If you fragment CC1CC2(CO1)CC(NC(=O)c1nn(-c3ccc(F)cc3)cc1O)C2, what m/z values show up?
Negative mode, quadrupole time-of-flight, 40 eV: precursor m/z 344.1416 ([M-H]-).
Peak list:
95.0310|100% [C6H4F-]
122.0416|19%
134.0417|5%
135.0364|5%
148.0435|5%
149.0281|11%
149.0518|16% [C8H6FN2-]
150.0367|29%
176.0401|5% [C9H5FN2O-]
177.0468|5% [C9H6FN2O-]
246.0690|20% [C12H9FN3O2-]
344.1435|8% [C18H19FN3O3-]
